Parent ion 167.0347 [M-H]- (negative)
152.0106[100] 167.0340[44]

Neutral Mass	168.0423
Candidate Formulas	C6H10F2OS (-0.4 ppm), C8H8O4 (-1.7 ppm)
Formula	C8H8O4
Rdbe	5
Class	Phenols
Name	3,4-Dihydroxy-5-methoxybenzaldehyde
Smiles	COc1cc(C=O)cc(O)c1O
Instrument	Orbitrap ID-X
Collision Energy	NCE 20
